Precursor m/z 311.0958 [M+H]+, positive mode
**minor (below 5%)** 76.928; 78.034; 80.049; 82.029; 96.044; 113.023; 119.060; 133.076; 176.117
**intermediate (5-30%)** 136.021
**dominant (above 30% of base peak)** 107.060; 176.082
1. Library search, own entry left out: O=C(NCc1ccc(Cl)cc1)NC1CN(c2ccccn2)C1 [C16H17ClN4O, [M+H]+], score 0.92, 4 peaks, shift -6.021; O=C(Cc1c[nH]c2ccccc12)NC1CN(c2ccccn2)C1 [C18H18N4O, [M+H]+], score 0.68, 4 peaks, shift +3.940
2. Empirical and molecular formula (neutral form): C16H14N4OS
3. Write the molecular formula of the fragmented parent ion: C16H15N4OS+
4. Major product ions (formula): 176.082 C9H10N3O+, 136.021 C7H6NS+, 133.076 C8H9N2+, 107.060 C6H7N2+
5. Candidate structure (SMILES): O=C(NC1CN(c2ccccn2)C1)c1nc2ccccc2s1
6. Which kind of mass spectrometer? Orbitrap ID-X
7. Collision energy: NCE 60
